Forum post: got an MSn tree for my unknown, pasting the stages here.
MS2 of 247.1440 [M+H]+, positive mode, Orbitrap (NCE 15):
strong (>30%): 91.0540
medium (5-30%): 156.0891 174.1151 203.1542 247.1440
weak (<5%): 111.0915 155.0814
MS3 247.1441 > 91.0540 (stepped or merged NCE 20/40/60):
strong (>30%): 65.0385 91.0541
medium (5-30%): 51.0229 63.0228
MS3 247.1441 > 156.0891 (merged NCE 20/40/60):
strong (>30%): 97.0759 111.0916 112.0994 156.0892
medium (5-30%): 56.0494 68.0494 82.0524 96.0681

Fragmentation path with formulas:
C14H19N2O2+ -(C7H12N2O2)-> C7H7+
C14H19N2O2+ -(C7H7)-> C7H12N2O2+
{"formula": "C14H18N2O2", "smiles": "O=C(OCc1ccccc1)N1CCNCC12CC2"}
